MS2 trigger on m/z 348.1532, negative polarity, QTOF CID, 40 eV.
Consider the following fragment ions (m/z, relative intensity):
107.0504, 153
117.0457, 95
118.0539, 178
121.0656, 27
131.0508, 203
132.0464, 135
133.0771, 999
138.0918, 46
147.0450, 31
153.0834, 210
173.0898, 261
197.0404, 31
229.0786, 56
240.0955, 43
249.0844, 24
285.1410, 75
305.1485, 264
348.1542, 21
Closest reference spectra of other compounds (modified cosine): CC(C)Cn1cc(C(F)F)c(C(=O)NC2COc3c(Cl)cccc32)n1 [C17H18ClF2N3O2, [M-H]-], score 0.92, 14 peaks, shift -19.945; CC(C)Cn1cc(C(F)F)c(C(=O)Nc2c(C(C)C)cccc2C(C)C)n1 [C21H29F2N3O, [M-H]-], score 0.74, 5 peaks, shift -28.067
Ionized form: [M-H]-
Q: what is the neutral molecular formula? C18H21F2N3O2
What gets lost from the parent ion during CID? CHNO (isocyanic acid) to 305.1485
Any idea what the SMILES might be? Cc1ccc2c(c1)C(NC(=O)c1nn(CC(C)C)cc1C(F)F)CO2
